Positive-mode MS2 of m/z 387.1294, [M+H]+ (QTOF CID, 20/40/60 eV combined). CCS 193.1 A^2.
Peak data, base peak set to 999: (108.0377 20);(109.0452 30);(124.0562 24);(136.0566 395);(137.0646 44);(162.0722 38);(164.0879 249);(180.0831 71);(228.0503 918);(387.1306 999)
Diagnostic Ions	109.0452 = fluorobenzyl
Formula	C19H19FN4O2S
Groups	aniline nitrogen; sulfonamide; benzene ring; pyrimidine; aryl fluoride
Smiles	Cc1ccc2ncnc(NCc3ccc(N4CCCS4(=O)=O)c(F)c3)c2c1
